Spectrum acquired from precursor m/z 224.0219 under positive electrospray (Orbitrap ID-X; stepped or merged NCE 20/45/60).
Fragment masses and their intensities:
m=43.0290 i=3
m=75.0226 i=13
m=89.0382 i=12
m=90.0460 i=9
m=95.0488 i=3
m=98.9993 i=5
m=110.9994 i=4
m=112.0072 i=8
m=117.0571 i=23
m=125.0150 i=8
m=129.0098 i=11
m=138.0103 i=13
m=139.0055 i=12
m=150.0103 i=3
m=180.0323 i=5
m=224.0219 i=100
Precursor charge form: [M+H]+
Empirical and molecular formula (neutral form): C9H6ClN3O2
Connectivity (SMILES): O=C(O)c1cnnn1-c1ccccc1Cl
